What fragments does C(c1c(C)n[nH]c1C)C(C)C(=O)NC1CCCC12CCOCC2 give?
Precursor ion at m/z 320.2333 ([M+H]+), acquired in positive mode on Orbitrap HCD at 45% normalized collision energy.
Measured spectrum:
over 30%: 109.076
5 to 30%: 119.085 / 137.107
up to 5%: 95.085 / 165.102 / 191.107
